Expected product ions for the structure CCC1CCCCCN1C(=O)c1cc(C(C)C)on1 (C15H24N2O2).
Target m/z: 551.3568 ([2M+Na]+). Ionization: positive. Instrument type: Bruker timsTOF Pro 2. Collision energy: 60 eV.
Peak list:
big peaks (30-100%)	154.123
mid-size peaks (5-30%)	69.069 98.061 109.101 112.075 126.128
small peaks (0-5%)	70.065 84.081 98.098 111.116 136.111 137.096
